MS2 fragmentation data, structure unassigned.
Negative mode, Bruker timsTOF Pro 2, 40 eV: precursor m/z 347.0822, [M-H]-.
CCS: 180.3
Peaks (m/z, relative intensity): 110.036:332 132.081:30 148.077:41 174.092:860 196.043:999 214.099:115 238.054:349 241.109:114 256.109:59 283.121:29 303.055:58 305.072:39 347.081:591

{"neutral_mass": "348.0892", "precursor_ion": "C15H15N4O4S-", "formula": "C15H16N4O4S", "groups": "amide, sulfonamide, benzene ring", "smiles": "CC(=O)N1CCCc2ccc(S(=O)(=O)Nc3ccc(O)nn3)cc21", "name": "1-acetyl-N-(6-hydroxypyridazin-3-yl)-1,2,3,4-tetrahydroquinoline-7-sulfonamide"}
